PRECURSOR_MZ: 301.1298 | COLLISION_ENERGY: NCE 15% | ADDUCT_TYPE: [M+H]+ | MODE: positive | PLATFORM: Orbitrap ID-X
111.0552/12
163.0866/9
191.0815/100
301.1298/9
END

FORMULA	C15H16N4O3
PRECURSOR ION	C15H17N4O3+
SMILES	CC(C(=O)Nc1ncccc1O)n1nc2c(cc1=O)CCC2
